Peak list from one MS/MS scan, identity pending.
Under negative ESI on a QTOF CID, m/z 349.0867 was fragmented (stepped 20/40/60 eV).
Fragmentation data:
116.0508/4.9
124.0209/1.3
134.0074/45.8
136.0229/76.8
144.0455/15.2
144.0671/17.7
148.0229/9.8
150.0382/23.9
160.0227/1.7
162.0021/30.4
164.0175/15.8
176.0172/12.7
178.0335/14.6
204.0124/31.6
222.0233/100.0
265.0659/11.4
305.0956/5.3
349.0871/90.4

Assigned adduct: [M-H]-. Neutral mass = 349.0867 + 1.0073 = 350.0940 Da.
Formula: C16H18N2O5S, +1.0 ppm, RDBE 9 (one of 112 candidates at 10 ppm).
The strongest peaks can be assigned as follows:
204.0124 C10H6NO2S-, loss of C6H11NO3
178.0335 C9H8NOS-, loss of C7H9NO4
164.0175 C8H6NOS-, loss of C8H11NO4
162.0021 C8H4NOS-, loss of C8H13NO4
150.0382 C8H8NS-, loss of C8H9NO5
144.0671 C6H10NO3-, loss of C10H7NO2S
144.0455 C9H6NO-, loss of C7H11NO4S
136.0229 C7H6NS-, loss of C9H11NO5
134.0074 C7H4NS-, loss of C9H13NO5
Fragmentation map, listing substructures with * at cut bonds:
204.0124 *C(=O)CN1C(=O)CSc2ccccc21
178.0335 *CN1C(=O)CSc2ccccc21
164.0175 *N1C(=O)CSc2ccccc21
162.0021 *N1C(=O)CSc2ccccc21
Solution: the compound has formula C16H18N2O5S and SMILES C(=O)(CN1C(=O)CSc2ccccc21)N1CCOC(CC(=O)O)C1.
Stereochemistry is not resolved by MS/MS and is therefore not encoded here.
